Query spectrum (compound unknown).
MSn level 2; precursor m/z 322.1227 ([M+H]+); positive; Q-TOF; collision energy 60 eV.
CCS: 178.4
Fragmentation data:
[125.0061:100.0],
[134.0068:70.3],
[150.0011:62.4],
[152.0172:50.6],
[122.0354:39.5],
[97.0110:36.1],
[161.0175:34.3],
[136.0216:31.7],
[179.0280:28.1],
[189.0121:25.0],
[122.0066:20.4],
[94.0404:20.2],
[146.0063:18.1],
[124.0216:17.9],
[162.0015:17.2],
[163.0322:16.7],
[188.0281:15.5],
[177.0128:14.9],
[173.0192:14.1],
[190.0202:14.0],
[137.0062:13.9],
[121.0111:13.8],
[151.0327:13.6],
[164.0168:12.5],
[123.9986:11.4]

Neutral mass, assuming [M+H]+: 322.1227 - 1.0073 = 321.1154 Da.
10 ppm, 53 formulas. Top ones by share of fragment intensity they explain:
C15H19N3O3S +2.2 ppm, 98%
C9H20N7O2PS +5.4 ppm, 82%
C13H16FN7S -5.5 ppm, 66%
C12H17F2N3O5 +5.6 ppm, 73%
The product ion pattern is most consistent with C15H19N3O3S (mass error +2.2 ppm, RDBE 8).
With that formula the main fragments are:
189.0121 C9H5N2OS+, loss of C6H15NO2
152.0172 C7H6NOS+, loss of C8H14N2O2
150.0011 C7H4NOS+, loss of C8H16N2O2
136.0216 C7H6NS+, loss of C8H14N2O3
134.0068 C7H4NS+, loss of C8H16N2O3
125.0061 C6H5OS+, loss of C9H15N3O2
122.0354 C5H4N3O+, loss of C10H16O2S
122.0066 C6H4NS+, loss of C9H16N2O3
97.0110 C5H5S+, loss of C10H15N3O3
Give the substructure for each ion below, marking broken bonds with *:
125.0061 *c1sccc1COC
122.0354 *Cn1cc(NC(*)=O)cn1
97.0110 *Cc1ccsc1*
Record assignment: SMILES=COCc1ccsc1C(=O)Nc1cnn(CC2CCCO2)c1; formula=C15H19N3O3S
